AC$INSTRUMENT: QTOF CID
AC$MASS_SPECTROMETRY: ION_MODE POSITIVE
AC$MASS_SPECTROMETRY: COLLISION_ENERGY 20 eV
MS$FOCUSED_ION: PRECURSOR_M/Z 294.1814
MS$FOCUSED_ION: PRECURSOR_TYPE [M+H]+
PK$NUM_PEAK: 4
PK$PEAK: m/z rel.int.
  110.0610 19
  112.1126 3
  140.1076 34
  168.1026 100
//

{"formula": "C15H23N3O3", "rdbe": "6", "groups": "amide, lactam", "smiles": "Cc1nc(C)c(CNC(=O)CN2CCCCCCC2=O)o1", "name": "N-[(2,4-dimethyl-1,3-oxazol-5-yl)methyl]-2-(2-oxoazocan-1-yl)acetamide"}
